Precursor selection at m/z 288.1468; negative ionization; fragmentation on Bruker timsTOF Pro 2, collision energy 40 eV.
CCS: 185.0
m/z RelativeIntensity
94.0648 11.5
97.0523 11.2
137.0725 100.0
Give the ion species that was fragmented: [M-H]-
Candidate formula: C14H19N5O2
Annotated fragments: 137.0725 C7H9N2O-; 97.0523 C3H5N4-; 94.0648 C6H8N-
Predicted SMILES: Cc1cc(C(=O)NCc2nnc[nH]2)c(C)n1C1CCOC1
